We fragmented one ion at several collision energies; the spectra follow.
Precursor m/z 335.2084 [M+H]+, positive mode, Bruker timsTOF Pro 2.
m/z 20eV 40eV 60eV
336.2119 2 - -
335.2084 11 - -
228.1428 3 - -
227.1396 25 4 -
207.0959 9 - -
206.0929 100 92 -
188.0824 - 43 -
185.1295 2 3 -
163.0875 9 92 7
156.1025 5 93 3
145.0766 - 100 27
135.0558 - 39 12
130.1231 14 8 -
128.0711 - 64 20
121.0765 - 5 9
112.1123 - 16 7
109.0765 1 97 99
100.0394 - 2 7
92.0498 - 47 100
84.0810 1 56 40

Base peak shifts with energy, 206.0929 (C10H12N3O2+) first, then 92.0498 (C6H6N+) at the top of the ramp.
Fragments	227.1396 C11H19N2O3+, 206.0929 C10H12N3O2+, 188.0824 C10H10N3O+, 163.0875 C9H11N2O+, 156.1025 C8H14NO2+, 145.0766 C9H9N2+, 135.0558 C7H7N2O+, 130.1231 C7H16NO+
Formula	C17H26N4O3
Smiles	CCOC1CCN(C(=O)NCCC(=O)Nc2ccc(C)cn2)CC1
Name	3-[(4-ethoxypiperidine-1-carbonyl)amino]-N-(5-methylpyridin-2-yl)propanamide
